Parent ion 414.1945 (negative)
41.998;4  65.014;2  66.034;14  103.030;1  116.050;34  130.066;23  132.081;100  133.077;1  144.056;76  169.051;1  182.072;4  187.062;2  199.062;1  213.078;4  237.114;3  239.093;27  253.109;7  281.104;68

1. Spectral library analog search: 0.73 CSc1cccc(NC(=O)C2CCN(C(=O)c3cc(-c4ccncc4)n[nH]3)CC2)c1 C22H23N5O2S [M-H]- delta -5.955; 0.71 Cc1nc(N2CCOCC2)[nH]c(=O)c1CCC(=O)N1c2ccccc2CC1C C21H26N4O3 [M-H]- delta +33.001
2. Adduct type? [M-H]-
3. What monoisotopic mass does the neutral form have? 415.2008
4. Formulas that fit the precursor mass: C14H34N5O5PS (-0.1 ppm), C24H25N5O2 (+2.3 ppm), C18H27F2N5O4 (-3.2 ppm), C18H32F3NO4S (+3.3 ppm); 44 CHNOPSFCl formulas within 5 ppm
5. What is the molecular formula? C24H25N5O2
6. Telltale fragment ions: 41.998 = cyanate
7. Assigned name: 2-METHYL-1-{1-[5-(PYRIDIN-4-YL)-1H-PYRAZOLE-3-CARBONYL]PIPERIDINE-4-CARBONYL}-2,3-DIHYDRO-1H-INDOLE
8. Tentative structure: CC1Cc2ccccc2N1C(=O)C1CCN(C(=O)c2cc(-c3ccncc3)n[nH]2)CC1
9. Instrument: Orbitrap ID-X
10. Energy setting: NCE 60
